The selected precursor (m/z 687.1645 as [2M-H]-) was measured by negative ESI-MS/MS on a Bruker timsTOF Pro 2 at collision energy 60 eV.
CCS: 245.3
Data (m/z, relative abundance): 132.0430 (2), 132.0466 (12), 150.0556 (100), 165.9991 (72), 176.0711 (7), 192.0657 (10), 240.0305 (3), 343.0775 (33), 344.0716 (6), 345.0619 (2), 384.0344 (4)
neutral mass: 344.0864
formula: C14H20N2O4S2
fragments: 176.0711 C10H10NO2-; 150.0556 C8H8NO2-; 132.0466 C8H6NO-
rdbe: 6
groups: amide, phenol, sulfonamide, thioether, benzene ring
smiles: Cc1ccc(C(=O)NCCS(=O)(=O)N2CCSCC2)c(O)c1
